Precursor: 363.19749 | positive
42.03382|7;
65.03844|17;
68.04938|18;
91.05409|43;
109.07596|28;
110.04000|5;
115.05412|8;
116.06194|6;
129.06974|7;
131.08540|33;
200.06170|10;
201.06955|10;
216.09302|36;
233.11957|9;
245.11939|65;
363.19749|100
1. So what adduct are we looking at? [M+H]+
2. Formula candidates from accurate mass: C22H23FN4 (-1.3 ppm), C21H27FO4 (+2.4 ppm), C18H32Cl2N2O (+2.9 ppm), C13H26N6O6 (-3.2 ppm); 25 CHNOPSFCl formulas within 5 ppm
3. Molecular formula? C22H23FN4
4. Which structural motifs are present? aniline nitrogen; benzene ring; pyrimidine; aryl fluoride
5. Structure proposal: Cc1nc(Nc2ccc(F)cc2)nc(N2CCc3ccccc3C2C)c1C
6. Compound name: Revaprazan
7. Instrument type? Orbitrap ID-X, MSn scans merged into one pseudo-MS2
8. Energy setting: merged NCE 20/40/60
